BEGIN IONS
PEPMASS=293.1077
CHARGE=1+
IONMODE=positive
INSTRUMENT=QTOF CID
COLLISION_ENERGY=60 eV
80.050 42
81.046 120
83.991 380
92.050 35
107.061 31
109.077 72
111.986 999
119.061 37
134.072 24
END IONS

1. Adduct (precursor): [M+H]+
2. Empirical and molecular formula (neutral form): C13H16N4O2S
3. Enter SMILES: CCn1cc(C2OCCC2NC(=O)c2cscn2)cn1
